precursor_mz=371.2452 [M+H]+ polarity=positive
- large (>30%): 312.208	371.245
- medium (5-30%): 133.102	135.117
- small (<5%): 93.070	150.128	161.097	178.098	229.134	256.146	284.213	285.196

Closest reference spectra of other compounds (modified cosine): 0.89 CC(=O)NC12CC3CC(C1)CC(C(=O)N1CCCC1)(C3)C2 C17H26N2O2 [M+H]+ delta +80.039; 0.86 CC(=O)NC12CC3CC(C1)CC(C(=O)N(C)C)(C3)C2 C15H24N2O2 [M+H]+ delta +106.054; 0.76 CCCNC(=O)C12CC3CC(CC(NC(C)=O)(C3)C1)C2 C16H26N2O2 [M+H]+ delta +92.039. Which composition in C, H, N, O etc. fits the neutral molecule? C21H30N4O2. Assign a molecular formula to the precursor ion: C21H31N4O2+. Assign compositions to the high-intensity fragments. 312.208 C19H26N3O+, 135.117 C10H15+, 133.102 C10H13+. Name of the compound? N-(2-tert-butylpyrimidin-5-yl)-3-acetamidoadamantane-1-carboxamide. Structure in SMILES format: CC(=O)NC12CC3CC(C1)CC(C(=O)Nc1cnc(C(C)(C)C)nc1)(C3)C2. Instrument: Bruker timsTOF Pro 2. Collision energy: 40 eV. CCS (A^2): 203.2.
